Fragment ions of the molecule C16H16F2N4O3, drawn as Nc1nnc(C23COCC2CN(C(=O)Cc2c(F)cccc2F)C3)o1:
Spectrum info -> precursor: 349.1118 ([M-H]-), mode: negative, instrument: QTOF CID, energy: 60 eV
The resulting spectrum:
     Mass        RA       Ion
=============================
 127.0364     1.000   C7H5F2-
 134.0394     0.395   C8H5FN-
 135.0268     0.063
 149.0284     0.315
 150.0373     0.064
 155.0827     0.102
 195.0870     0.045 C8H11N4O2-
Collision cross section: 181.4
